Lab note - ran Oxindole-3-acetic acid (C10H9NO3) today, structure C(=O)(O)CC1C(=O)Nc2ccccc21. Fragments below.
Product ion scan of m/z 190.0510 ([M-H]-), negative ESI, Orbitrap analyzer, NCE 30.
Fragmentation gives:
118.066;21|128.050;68|131.037;151|144.045;171|146.060;999|162.055;21|172.040;23
